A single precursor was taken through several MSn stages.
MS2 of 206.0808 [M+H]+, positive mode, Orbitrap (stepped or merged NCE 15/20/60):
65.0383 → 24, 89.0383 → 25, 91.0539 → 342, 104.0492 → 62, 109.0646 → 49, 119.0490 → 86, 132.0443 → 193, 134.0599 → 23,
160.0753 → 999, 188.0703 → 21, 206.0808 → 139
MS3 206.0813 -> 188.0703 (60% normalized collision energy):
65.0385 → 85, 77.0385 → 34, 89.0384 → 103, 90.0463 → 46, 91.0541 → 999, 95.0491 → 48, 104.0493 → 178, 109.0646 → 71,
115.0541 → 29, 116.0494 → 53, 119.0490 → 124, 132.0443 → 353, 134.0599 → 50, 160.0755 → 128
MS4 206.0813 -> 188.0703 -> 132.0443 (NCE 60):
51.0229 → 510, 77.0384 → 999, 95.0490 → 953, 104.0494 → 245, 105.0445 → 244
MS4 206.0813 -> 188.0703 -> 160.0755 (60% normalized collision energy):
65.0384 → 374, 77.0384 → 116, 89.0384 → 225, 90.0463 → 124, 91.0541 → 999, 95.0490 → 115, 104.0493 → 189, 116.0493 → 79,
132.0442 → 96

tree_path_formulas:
C11H12NO3+ -(H2O)-> C11H10NO2+ -(C3H4O)-> C8H6NO+
C11H12NO3+ -(H2O)-> C11H10NO2+ -(CO)-> C10H10NO+
- Based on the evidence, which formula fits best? C11H11NO3
- Write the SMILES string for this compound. CC(C(=O)O)N1Cc2ccccc2C1=O
